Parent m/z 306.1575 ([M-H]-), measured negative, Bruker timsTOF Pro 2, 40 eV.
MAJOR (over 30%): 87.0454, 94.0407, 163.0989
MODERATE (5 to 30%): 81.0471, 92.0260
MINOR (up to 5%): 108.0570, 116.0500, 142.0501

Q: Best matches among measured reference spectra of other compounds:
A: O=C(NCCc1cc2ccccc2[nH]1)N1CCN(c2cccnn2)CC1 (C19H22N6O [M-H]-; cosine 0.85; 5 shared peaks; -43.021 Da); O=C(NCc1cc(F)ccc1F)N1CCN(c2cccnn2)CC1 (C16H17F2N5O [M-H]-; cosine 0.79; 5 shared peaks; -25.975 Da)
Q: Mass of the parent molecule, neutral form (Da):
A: 307.1644
Q: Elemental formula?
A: C14H21N5O3
Q: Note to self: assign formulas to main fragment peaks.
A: 163.0989 C8H11N4-; 94.0407 C4H4N3-; 92.0260 C4H2N3-; 87.0454 C4H7O2-; 81.0471 C4H5N2-
Q: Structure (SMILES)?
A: CCC(CNC(=O)N1CCN(c2ncccn2)CC1)C(=O)O
